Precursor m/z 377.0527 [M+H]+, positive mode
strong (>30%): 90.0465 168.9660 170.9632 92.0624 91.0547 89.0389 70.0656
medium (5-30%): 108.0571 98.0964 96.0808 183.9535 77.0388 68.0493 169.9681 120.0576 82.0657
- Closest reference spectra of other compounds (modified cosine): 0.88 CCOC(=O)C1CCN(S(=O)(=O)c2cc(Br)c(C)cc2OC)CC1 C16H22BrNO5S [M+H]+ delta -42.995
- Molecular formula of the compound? C14H21BrN2O3S
- Formula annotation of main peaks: 168.9660 C7H6Br+, 92.0624 C7H8+, 91.0547 C7H7+, 90.0465 C7H6+, 89.0389 C7H5+
- Tentative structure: CNCC1CCCN1S(=O)(=O)c1cc(Br)c(C)cc1OC
- MS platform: Bruker timsTOF Pro 2
- Which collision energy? 60 eV
- CCS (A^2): 177.8
